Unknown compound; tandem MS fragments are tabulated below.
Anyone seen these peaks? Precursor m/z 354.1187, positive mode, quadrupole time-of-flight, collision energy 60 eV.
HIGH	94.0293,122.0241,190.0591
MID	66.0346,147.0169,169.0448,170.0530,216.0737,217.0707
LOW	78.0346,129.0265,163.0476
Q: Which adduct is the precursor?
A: [M+H]+
Q: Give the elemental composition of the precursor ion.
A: C15H15F3N5O2+
Q: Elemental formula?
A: C15H14F3N5O2
Q: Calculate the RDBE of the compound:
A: 10
Q: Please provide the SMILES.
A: O=C(c1ccc(=O)[nH]c1)N1CCN(c2nccc(C(F)(F)F)n2)CC1
